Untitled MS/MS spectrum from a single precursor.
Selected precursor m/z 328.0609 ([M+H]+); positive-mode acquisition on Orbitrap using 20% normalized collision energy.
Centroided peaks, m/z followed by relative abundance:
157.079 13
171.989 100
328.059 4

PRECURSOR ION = C13H18N3OS3+
FORMULA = C13H17N3OS3
SMILES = Cc1csc(SCC(=O)Nc2nc(C(C)(C)C)cs2)n1
